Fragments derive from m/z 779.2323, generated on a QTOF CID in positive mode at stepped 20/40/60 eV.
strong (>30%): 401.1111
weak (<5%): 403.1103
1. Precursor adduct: [2M+Na]+
2. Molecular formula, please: C19H20F2N2O2S
